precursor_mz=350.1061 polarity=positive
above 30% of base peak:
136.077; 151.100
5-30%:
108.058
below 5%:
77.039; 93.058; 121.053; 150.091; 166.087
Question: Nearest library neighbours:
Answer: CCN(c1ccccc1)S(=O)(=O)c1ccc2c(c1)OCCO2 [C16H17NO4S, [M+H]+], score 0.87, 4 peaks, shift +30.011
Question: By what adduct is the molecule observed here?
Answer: [M+H]+
Question: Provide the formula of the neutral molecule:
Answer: C17H19NO5S
Question: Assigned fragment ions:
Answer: 151.100 C9H13NO+, 136.077 C8H10NO+, 108.058 C7H8O+
Question: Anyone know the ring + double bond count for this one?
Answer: 9
Question: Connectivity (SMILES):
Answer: CCN(c1cccc(OC)c1)S(=O)(=O)c1ccc(CC(=O)O)cc1
Question: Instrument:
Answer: Bruker timsTOF Pro 2
Question: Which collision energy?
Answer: 20/40/60 eV combined
Question: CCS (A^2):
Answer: 173.1
